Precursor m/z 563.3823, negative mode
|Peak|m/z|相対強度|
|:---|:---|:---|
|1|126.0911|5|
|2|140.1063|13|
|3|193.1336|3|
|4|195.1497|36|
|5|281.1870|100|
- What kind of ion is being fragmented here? [2M-H]-
- Neutral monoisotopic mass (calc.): 282.1943
- Formula: C15H26N2O3
- Formula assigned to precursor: C30H51N4O6-
- Ring/double-bond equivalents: 4
- List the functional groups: carboxylic acid; amide; tertiary amine; piperazine
- SMILES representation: CC(CC(=O)O)N1CCN(C(=O)CCC2CCC2)CC1
- Instrument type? Bruker timsTOF Pro 2
- Which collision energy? 20/40/60 eV combined
- Collision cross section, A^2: 242.9
